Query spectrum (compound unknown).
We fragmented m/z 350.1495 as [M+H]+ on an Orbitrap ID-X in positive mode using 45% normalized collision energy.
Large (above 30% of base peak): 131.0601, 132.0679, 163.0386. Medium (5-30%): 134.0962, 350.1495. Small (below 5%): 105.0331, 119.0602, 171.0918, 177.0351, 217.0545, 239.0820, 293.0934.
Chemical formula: C20H19N3O3. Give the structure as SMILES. COC(=O)c1ccc(C(=O)N(Cc2cnc3ccccn23)C2CC2)cc1.
